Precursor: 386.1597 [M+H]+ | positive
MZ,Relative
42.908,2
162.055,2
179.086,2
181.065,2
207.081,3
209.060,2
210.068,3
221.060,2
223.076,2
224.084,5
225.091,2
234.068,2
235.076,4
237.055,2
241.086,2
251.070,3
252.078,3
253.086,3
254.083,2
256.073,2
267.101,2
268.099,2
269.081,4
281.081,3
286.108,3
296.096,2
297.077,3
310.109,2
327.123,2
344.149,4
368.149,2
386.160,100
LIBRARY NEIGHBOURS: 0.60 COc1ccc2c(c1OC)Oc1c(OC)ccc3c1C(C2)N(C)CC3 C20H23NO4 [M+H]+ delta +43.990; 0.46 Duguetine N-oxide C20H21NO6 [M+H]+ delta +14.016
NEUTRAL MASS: 385.1525
FORMULA: C21H23NO6
PRECURSOR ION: C21H24NO6+
CLASS: Tropones
NP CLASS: Alkaloids > Tyrosine alkaloids
SMILES: c12ccc(OC)c(=O)cc1C(NC(C)=O)CCc1cc(O)c(OC)c(OC)c1-2
NAME: 3-Desmethylcolchicine
REPORTED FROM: Colchicum autumnale, Colchicum robustum, Colchicum turcicum, Colchicum soboliferum and others
INSTRUMENT: Orbitrap ID-X
COLLISION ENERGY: stepped or merged NCE 15/20/60
